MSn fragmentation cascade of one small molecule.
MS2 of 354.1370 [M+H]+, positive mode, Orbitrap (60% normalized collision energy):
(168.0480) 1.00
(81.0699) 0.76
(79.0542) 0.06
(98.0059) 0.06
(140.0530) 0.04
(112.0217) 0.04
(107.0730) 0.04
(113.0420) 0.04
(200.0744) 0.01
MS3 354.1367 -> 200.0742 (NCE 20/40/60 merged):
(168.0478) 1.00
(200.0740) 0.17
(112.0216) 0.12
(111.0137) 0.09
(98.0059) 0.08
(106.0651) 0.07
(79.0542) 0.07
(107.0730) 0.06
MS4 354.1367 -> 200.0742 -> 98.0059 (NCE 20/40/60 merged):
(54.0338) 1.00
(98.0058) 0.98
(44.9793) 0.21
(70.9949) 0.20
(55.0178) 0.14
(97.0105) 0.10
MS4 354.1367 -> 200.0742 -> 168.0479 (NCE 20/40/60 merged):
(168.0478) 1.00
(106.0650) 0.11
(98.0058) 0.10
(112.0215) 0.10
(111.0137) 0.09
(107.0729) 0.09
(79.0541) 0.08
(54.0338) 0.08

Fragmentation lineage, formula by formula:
C17H24NO5S+ -(C8H10O3)-> C9H14NO2S+ -(CH4O)-> C8H10NOS+
1. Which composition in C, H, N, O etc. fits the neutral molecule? C17H23NO5S
2. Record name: 2-({[3-(methoxycarbonyl)-5-propylthien-2-yl]amino}carbonyl)cyclohexanecarboxylic acid
3. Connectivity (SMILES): CCCc1cc(C(=O)OC)c(NC(=O)C2CCCCC2C(=O)O)s1
